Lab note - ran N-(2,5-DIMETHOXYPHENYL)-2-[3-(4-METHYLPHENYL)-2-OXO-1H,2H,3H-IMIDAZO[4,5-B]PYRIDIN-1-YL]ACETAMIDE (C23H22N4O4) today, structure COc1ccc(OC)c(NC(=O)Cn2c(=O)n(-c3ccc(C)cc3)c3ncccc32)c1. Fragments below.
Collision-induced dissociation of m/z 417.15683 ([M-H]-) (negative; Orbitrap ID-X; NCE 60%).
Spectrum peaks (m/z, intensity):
149.01074 (31), 208.08666 (56), 210.10156 (8), 224.08168 (100)
